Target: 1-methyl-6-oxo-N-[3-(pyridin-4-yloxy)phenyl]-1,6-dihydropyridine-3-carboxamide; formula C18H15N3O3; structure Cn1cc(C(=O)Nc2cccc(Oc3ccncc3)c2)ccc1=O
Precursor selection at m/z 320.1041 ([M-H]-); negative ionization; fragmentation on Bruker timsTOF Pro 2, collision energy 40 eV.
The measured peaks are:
94.0304 687
107.0384 238
108.0458 578
134.0245 167
168.0463 186
183.0573 144
200.0719 101
211.0518 999
225.0673 228
250.0746 72
274.0991 81
277.0989 108
278.0947 95
302.0931 163
304.0738 73
320.1044 251
